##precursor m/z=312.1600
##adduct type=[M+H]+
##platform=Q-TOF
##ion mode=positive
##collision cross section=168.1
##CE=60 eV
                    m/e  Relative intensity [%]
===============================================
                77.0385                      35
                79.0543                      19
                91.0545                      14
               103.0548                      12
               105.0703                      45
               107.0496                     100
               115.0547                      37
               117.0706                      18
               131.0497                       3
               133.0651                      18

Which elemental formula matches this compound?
C19H21NO3
Annotation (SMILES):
O=C(NCCCc1ccc(O)cc1)C1(O)Cc2ccccc2C1
Annotated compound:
2-hydroxy-N-[3-(4-hydroxyphenyl)propyl]-2,3-dihydro-1H-indene-2-carboxamide
